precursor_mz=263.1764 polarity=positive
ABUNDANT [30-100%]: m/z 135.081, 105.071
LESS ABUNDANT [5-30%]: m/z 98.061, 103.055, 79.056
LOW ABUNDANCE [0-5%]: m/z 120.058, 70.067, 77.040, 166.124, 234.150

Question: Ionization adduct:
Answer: [M+H]+
Question: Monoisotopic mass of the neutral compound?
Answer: 262.1681
Question: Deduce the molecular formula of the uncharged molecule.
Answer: C15H22N2O2
Question: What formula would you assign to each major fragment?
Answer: 135.081 C9H11O+; 105.071 C8H9+; 103.055 C8H7+; 98.061 C5H8NO+; 79.056 C6H7+
Question: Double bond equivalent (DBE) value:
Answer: 6
Question: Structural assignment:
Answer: COc1ccccc1CCN(C)C(=O)C1CCNC1
Question: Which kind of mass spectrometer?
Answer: Bruker timsTOF Pro 2
Question: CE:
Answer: 40 eV
Question: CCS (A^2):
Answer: 160.2
